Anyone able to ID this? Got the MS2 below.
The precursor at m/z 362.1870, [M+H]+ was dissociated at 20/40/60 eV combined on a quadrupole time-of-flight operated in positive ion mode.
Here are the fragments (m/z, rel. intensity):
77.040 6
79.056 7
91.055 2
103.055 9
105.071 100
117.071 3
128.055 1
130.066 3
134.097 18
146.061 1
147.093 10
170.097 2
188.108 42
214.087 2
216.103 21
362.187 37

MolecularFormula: C22H23N3O2. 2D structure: CCc1ccc(-c2noc(C3CC(=O)N(CCc4ccccc4)C3)n2)cc1.
